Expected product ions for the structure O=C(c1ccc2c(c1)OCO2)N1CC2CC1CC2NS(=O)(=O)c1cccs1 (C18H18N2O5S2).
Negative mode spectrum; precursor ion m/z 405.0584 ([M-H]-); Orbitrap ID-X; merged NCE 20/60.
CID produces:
405.0584:100[C18H17N2O5S2-] 164.0349:12[C8H6NO3-] 161.9685:17[C4H4NO2S2-] 146.9577:20[C4H3O2S2-] 96.9988:7[C4H3NS-] 82.9957:26[C4H3S-] 80.0502:15[C5H6N-] 63.9620:26[O2S-]
